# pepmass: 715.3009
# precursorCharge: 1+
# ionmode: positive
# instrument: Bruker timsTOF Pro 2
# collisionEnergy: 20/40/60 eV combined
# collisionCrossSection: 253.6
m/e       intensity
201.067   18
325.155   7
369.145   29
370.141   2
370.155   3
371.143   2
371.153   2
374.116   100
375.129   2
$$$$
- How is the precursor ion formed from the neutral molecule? [2M+Na]+
- Theoretical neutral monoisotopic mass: 346.1562
- Which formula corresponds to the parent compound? C15H26N2O5S
- Best-matching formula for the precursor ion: C30H52N4NaO10S2+
- Elucidated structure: CS(=O)(=O)N1CCC(NC(=O)C2(C(=O)O)CCCCCC2)CC1
- Give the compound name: 1-[(1-methanesulfonylpiperidin-4-yl)carbamoyl]cycloheptane-1-carboxylic acid
